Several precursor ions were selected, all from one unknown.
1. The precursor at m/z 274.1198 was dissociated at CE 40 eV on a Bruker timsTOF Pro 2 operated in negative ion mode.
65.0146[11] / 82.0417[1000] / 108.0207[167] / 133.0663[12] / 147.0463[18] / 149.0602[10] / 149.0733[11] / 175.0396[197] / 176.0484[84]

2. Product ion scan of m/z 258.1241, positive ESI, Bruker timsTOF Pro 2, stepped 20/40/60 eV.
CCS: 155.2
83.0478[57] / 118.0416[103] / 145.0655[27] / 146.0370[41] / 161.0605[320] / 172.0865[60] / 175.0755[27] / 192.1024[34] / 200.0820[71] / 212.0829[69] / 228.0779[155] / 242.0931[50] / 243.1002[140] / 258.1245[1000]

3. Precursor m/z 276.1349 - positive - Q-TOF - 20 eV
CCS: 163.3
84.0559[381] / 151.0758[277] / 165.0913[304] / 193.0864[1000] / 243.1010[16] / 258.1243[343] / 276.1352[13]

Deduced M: 275.1271 from 274.1198 as [M-H]-, 275.1274 from 258.1241 as [M+H-H2O]+, 275.1276 from 276.1349 as [M+H]+.
Question: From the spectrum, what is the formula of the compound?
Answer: C14H17N3O3
Question: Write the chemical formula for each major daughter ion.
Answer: from the [M+H-H2O]+ precursor, 243.1002 C13H13N3O2+; 228.0779 C12H10N3O2+; 200.0820 C11H10N3O+; 161.0605 C10H9O2+; 118.0416 C6H4N3+
Question: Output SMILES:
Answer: c1(NC(=O)CCc2cc(OC)cc(OC)c2)cc[nH]n1
